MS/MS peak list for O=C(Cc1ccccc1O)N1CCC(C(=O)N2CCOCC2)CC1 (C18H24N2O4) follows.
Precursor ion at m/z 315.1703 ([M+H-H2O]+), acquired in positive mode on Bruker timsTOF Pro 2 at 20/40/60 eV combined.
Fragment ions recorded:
70.0289, 5 / 88.0758, 4 / 91.0543, 7 / 114.0557, 2 / 131.0506, 4 / 132.0457, 9 / 144.0450, 3 / 146.0611, 13 / 172.0751, 4 / 182.1188, 12 / 185.0832, 2 / 198.0924, 3 / 200.1073, 42 / 228.1024, 21 / 315.1713, 100.
